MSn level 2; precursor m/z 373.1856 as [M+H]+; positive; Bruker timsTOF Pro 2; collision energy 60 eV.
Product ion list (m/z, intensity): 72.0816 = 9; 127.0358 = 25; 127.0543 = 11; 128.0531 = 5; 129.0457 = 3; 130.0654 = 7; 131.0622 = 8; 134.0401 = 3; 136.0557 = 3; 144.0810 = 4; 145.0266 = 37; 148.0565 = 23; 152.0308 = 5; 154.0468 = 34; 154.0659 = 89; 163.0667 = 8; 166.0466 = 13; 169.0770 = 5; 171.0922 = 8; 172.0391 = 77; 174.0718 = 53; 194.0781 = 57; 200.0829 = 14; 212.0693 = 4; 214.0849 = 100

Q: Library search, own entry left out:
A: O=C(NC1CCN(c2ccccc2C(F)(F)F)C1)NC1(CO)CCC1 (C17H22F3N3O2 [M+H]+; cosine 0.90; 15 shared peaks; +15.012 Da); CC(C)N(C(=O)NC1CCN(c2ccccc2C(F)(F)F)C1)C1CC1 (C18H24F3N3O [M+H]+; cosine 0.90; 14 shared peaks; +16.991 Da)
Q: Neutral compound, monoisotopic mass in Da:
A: 372.1773
Q: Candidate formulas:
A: C10H23F3N10S (+0.9 ppm), C17H23F3N4O2 (+2.7 ppm), C16H25FN4O5 (-6.9 ppm); 73 CHNOPSFCl formulas within 10 ppm
Q: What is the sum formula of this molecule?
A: C17H23F3N4O2
Q: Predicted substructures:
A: amide, aniline nitrogen, urea, benzene ring, pyrrolidine, trifluoromethyl
Q: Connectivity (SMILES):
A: CCCC(NC(N)=O)C(=O)NC1CCN(c2ccccc2C(F)(F)F)C1
